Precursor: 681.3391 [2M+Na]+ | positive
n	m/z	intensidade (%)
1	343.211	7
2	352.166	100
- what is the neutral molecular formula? C18H23N3O3
- Number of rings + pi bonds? 9
- Instrument: Bruker timsTOF Pro 2
- Collision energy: 20 eV
- CCS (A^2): 266.1
